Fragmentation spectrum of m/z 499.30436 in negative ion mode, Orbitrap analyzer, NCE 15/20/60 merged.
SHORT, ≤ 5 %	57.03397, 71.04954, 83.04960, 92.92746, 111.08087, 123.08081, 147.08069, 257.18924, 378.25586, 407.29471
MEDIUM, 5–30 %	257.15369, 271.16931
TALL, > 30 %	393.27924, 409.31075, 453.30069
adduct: [M+HCOO]-
formula: C29H42O4
class: Lipids and lipid-like molecules > Steroids and steroid derivatives
name: Antcin A
smiles: C=C(CCC(C)C1CCC2C3=C(C(=O)CC21C)C1(C)CCC(=O)C(C)C1CC3)C(C)C(=O)O
main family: Polyporaceae
